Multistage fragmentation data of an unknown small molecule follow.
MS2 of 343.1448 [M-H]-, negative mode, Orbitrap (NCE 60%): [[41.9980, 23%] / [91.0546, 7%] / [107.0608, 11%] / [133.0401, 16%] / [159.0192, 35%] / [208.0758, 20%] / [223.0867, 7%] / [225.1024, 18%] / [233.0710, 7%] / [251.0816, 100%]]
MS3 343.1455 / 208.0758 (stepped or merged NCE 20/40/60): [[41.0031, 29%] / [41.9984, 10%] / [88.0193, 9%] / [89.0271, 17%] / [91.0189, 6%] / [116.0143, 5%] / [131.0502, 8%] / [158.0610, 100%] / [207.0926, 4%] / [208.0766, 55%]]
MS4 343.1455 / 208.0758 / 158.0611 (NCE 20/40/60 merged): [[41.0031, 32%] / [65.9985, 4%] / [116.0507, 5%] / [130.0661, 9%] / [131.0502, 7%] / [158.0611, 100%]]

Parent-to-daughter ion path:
C22H19N2O2-, minus C8H9NO gives C14H10NO-, minus C4H2 gives C10H8NO-
FORMULA: C22H20N2O2
SMILES: Cc1ccc(C(=O)Nc2cccc(NC(=O)c3ccc(C)cc3)c2)cc1
